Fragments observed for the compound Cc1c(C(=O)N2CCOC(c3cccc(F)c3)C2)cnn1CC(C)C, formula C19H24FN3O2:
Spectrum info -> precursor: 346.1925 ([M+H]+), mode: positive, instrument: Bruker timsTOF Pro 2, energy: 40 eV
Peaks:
+++ [over 30%]: [109.040 [C5H5N2O+]; 165.103 [C9H13N2O+]]
++ [5 to 30%]: [182.098 [C10H13FNO+]; 203.098; 290.130 [C15H17FN3O2+]]
